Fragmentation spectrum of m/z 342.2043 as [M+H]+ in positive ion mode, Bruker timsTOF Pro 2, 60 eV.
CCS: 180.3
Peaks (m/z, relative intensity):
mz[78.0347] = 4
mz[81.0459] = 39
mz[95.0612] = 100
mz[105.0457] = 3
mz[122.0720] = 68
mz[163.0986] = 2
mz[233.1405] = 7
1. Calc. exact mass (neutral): 341.1964
2. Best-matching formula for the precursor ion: C17H24N7O+
3. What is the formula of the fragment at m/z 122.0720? C6H8N3+
4. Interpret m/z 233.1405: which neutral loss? C5H7N3
5. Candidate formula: C17H23N7O
6. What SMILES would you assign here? CNc1nc(C)cc(C(=O)N2CCCC2Cn2cc(C3CC3)nn2)n1
7. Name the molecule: 4-[(2S)-2-[(4-cyclopropyl-1H-1,2,3-triazol-1-yl)methyl]pyrrolidine-1-carbonyl]-N,6-dimethylpyrimidin-2-amine
